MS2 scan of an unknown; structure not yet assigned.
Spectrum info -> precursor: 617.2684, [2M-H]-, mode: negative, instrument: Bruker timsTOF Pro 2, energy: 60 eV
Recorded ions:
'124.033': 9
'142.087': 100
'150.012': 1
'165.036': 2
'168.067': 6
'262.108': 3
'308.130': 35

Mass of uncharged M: 309.1376
Which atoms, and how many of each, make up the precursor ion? C32H39F2N2O8-
Annotate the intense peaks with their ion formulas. 168.067 C8H10NO3-, 142.087 C7H12NO2-, 124.033 C7H5FO-
What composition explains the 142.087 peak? C7H12NO2-
What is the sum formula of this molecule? C16H20FNO4
Unsaturation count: 7
Substructures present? carboxylic acid; amide; methoxy; benzene ring; aryl fluoride
Structure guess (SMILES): COc1ccc(CC(=O)NC2CCC(C(=O)O)CC2)cc1F
